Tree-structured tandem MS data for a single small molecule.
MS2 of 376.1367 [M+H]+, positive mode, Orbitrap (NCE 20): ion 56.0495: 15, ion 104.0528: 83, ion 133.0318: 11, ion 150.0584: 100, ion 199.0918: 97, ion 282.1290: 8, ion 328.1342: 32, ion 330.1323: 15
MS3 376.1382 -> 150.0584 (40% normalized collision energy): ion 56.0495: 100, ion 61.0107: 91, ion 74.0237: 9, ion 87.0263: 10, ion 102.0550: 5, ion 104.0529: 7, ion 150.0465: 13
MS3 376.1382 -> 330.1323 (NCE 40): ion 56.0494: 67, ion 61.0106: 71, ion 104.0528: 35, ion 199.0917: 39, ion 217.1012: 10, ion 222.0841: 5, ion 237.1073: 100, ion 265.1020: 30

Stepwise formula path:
C20H23FNO3S+ -(C15H11FO)-> C5H12NO2S+
C20H23FNO3S+ -(CH2O2)-> C19H21FNOS+
{"formula": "C20H22FNO3S", "name": "Flurbiprofen L-methionine", "smiles": "C(CCSC)(NC(=O)C(C)c1ccc(-c2ccccc2)c(F)c1)C(=O)O"}
